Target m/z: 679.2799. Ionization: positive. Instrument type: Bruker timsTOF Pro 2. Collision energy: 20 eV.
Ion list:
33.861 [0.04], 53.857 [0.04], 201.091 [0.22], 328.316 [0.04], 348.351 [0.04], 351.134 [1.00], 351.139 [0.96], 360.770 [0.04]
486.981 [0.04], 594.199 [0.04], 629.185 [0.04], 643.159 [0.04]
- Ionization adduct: [2M+Na]+
- Candidate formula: C15H24N2O4S
- Rings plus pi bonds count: 5
- Structural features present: alcohol, methoxy, tertiary amine, sulfonamide, benzene ring, pyrrolidine
- What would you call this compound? 3-{[(2S,4R)-2-(hydroxymethyl)-4-methoxypyrrolidin-1-yl]methyl}-N,N-dimethylbenzene-1-sulfonamide
- Putative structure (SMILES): COC1CC(CO)N(Cc2cccc(S(=O)(=O)N(C)C)c2)C1
